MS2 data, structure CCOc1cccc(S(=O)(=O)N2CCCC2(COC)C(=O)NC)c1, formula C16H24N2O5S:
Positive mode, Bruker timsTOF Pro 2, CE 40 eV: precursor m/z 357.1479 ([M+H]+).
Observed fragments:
68.0496 = 2 / 77.0389 = 10 / 80.0494 = 9 / 82.0652 = 24 / 84.0806 = 5 / 85.0647 = 4 / 91.0543 = 7 / 98.0603 = 12 / 112.0759 = 32 / 114.0917 = 100
121.0652 = 72 / 123.0916 = 3 / 140.0946 = 2 / 149.0717 = 3 / 169.0325 = 3 / 185.0272 = 4
Ion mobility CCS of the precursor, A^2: 180.6
